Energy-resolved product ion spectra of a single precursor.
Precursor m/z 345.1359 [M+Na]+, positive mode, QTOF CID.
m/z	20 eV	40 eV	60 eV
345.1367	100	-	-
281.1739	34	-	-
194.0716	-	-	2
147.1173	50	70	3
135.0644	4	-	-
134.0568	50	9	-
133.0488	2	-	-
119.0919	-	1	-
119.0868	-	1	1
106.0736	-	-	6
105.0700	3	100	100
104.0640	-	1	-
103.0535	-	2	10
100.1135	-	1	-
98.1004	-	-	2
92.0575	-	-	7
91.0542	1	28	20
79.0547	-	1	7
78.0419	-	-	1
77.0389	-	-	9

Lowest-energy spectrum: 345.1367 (C15H22N4NaO2S+) on top. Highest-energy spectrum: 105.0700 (C8H9+) on top.
From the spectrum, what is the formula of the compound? C15H22N4O2S
Which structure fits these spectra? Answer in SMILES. CC(C)Cc1ccc(CS(=O)(=O)C(C)c2nnnn2C)cc1
What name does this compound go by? 1-methyl-5-(1-{[4-(2-methylpropyl)phenyl]methanesulfonyl}ethyl)-1H-1,2,3,4-tetrazole
